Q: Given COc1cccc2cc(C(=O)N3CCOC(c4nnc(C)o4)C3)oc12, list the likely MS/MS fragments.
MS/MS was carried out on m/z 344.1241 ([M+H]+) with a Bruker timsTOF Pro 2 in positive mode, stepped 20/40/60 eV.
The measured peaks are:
HIGH:
168.078 / 175.040 / 344.125
MID:
89.039 / 117.034 / 119.050 / 218.082
LOW:
83.025 / 91.055 / 99.056 / 196.072 / 260.092
